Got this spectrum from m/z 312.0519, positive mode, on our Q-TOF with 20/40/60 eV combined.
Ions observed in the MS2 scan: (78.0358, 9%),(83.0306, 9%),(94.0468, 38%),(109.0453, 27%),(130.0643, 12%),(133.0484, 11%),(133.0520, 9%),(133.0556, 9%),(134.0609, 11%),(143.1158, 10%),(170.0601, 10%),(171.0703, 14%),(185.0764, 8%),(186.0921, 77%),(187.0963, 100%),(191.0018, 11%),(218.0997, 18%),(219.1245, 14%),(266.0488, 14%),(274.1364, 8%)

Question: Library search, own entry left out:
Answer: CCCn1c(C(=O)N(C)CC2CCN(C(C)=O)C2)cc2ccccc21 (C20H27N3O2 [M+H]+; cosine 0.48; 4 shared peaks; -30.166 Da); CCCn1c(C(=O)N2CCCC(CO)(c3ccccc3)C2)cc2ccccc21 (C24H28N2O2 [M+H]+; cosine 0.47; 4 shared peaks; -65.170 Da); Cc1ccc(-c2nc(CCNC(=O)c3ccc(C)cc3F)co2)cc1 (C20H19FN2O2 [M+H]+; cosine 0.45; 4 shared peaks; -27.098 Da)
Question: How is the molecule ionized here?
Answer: [M+H]+
Question: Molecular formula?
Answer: C11H12F3NO4S
Question: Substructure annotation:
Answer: carboxylic acid, sulfonamide, benzene ring, aryl fluoride
Question: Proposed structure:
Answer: Cc1ccc(S(=O)(=O)NC(CC(F)F)C(=O)O)cc1F
